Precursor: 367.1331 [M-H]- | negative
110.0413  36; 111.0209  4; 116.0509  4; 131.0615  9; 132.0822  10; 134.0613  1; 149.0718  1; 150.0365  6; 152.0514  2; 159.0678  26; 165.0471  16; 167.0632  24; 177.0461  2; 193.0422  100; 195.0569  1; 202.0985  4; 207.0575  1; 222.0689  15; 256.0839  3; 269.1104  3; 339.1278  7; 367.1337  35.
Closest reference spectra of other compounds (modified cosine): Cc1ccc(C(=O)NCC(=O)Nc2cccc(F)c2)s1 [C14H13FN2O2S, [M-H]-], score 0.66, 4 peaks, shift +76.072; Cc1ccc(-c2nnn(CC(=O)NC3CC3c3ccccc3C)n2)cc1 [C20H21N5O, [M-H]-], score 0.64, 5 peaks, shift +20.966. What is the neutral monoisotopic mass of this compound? 368.1397. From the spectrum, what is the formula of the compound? C18H17FN6O2. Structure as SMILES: Cc1ccccc1-c1nnn(CC(=O)NCC(=O)Nc2ccc(F)cc2)n1. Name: N-{[(4-fluorophenyl)carbamoyl]methyl}-2-[5-(2-methylphenyl)-2H-1,2,3,4-tetrazol-2-yl]acetamide. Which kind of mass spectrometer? Bruker timsTOF Pro 2. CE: 20/40/60 eV combined. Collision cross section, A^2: 185.2.
